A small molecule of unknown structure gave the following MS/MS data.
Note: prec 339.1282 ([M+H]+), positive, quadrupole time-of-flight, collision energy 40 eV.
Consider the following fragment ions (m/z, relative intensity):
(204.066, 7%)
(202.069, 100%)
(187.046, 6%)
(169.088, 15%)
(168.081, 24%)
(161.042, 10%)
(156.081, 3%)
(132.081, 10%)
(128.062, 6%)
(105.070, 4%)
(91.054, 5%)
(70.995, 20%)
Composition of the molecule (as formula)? C18H18N4OS. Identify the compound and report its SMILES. Cc1cnc(C(=O)NCc2csc(CCc3ccccc3)n2)cn1.
